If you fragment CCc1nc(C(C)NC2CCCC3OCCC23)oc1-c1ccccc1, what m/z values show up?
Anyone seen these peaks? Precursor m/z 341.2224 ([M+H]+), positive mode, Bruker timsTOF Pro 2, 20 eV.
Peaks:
ms2 <- data.frame(Mz = c(200.1077, 174.0919, 168.1389, 117.0700),
  intensity = c(100.0, 4.3, 11.1, 7.9))
CCS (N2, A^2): 190.0
